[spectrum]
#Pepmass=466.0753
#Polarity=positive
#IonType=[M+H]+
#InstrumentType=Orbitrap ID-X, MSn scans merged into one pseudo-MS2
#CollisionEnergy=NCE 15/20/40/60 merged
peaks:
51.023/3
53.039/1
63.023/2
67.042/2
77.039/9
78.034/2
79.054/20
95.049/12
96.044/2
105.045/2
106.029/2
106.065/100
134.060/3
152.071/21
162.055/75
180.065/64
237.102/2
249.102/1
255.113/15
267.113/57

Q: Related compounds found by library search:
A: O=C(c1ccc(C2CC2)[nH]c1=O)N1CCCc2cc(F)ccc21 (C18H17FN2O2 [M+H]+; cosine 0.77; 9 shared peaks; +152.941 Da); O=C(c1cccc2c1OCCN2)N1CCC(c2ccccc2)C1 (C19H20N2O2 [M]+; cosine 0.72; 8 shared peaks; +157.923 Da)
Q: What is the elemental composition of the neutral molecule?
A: C23H20BrN3O3
Q: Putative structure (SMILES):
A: O=C(NCc1ccc(NC(=O)c2cc3c([nH]c2=O)CCC3)cc1)c1ccc(Br)cc1
